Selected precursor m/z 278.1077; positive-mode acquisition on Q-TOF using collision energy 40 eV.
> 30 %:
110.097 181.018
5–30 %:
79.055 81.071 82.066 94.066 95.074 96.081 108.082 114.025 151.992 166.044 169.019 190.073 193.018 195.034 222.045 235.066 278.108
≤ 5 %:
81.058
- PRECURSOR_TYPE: [M+H]+
- Composition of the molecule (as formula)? C12H15N5OS
- 2D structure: CN1CCC2CN(c3nnc(-c4ccon4)s3)CC21
